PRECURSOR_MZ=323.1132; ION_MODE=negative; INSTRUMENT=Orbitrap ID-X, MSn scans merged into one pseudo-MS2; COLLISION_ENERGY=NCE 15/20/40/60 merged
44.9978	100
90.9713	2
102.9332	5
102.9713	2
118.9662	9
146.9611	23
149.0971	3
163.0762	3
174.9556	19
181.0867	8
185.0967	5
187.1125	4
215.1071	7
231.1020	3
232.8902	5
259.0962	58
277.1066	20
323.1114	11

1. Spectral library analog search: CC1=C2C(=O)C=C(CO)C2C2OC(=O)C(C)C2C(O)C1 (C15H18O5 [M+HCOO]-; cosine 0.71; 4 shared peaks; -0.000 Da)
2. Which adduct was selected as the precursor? [M+HCOO]-
3. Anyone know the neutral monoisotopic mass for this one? 278.1154
4. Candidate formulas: C9H11FN10 (-0.8 ppm), C15H18O5 (-1.5 ppm), C11H14F4N4 (-1.7 ppm), C9H19N4O4P (+2.2 ppm); 12 CHNOPSFCl formulas within 5 ppm
5. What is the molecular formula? C15H18O5
6. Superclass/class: Organoheterocyclic compounds > Benzopyrans
7. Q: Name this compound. dictamdiol A
8. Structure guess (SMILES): CC1=C2C(O)C(=O)OC(c3ccoc3)C2(C)CCC1O
